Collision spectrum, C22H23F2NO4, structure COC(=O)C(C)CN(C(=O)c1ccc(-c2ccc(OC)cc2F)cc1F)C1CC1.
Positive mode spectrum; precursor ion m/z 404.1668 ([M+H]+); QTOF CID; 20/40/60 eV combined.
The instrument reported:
{247.057, 100}  {204.039, 16}  {372.141, 11}  {176.044, 9}  {219.062, 6}  {188.044, 4}  {232.033, 4}  {404.167, 3}
CCS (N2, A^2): 196.6
